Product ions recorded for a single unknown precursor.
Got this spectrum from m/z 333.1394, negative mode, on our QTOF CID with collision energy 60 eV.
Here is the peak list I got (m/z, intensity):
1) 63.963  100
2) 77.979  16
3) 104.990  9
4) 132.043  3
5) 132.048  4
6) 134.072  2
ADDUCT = [M-H]-
FORMULA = C16H22N4O2S
SMILES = CC(NS(=O)(=O)Cc1ccccc1)c1nnc2n1CCCCC2
NAME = 1-phenyl-N-(1-{5H,6H,7H,8H,9H-[1,2,4]triazolo[4,3-a]azepin-3-yl}ethyl)methanesulfonamide
